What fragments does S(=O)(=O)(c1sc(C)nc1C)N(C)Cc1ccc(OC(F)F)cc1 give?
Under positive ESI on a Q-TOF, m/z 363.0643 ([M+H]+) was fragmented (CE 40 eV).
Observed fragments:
major [above 30% of base peak] | 89.0387 [C7H5+],107.0495 [C7H7O+],113.0298 [C5H7NS+],157.0465,205.0104
moderate [5-30%] | 70.9950,112.0216 [C5H6NS+],142.0564,175.9838 [C5H6NO2S2+],177.9995 [C5H8NO2S2+],201.0608,207.0061,280.0336 [C12H12N2O2S2+]
minor [below 5%] | 115.0254,141.0487,295.0566 [C13H15N2O2S2+]
